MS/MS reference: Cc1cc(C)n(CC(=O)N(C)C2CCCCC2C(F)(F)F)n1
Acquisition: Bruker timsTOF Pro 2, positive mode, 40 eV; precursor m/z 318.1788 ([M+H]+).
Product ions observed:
    318.1783:4%
    194.1161:3%
    180.1006:3%
    168.1138:8%
    131.0670:3%
    111.0617:3%
    109.0770:100%
    79.0545:3%
CCS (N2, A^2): 171.6
